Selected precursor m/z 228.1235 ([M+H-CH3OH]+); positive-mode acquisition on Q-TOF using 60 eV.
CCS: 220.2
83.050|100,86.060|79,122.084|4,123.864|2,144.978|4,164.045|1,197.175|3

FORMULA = C12H21NO5
PRECURSOR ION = C11H18NO4+
FRAGMENTS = 86.060 C4H8NO+; 83.050 C5H7O+
RDBE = 3
SMILES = COC(C)(C)CC(=O)N1CCOCC1CC(=O)O
